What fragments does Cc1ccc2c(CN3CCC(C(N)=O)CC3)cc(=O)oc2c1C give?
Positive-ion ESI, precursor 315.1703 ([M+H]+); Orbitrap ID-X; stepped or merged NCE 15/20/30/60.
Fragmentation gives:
ions = [(315.1702, 1.000), (298.1438, 0.528), (82.0647, 0.163), (159.0801, 0.153), (175.0752, 0.065), (55.0539, 0.059), (270.1488, 0.055), (131.0852, 0.041), (143.0852, 0.041), (91.0538, 0.027), (228.1017, 0.025), (187.0752, 0.024), (128.0617, 0.023), (242.1538, 0.022), (110.0596, 0.020)]
